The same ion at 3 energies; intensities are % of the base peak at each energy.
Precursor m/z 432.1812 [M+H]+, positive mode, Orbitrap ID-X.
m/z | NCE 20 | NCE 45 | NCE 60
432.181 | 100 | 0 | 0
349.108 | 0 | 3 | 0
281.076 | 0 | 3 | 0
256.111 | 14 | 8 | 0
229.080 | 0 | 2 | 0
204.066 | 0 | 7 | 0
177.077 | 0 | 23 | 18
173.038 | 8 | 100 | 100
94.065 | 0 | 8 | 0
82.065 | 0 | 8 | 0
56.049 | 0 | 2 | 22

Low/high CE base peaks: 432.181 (C19H26N7O3S+) / 173.038 (C6H9N2O2S+).
1. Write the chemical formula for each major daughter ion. 256.111 C11H18N3O2S+; 177.077 C8H9N4O+; 173.038 C6H9N2O2S+; 56.049 C3H6N+
2. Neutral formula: C19H25N7O3S
3. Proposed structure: Cc1nn(C)c(C)c1S(=O)(=O)N1CCC(COc2ccc3nnc(C4CC4)n3n2)C1
